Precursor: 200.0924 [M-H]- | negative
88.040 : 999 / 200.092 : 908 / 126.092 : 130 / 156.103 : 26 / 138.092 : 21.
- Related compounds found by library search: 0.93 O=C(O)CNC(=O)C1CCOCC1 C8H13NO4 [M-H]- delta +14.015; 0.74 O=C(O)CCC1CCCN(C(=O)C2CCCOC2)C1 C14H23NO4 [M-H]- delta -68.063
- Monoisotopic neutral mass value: 201.1001
- Candidate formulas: C9H15NO4 (-2.1 ppm), C10H16FNS (+4.6 ppm)
- Which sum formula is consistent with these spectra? C9H15NO4
- The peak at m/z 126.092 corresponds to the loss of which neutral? C2H2O3
- Proposed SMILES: CC(NC(=O)C1CCOCC1)C(=O)O
- Instrument: Orbitrap ID-X
- Collision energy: merged NCE 20/30/60
